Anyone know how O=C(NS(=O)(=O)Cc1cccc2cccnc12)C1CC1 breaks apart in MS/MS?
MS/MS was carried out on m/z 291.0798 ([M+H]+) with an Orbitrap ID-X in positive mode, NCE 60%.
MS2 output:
160.076;999 142.065;977 [C10H8N+] 115.054;72 141.057;43
69.033;41 [C4H5O+]
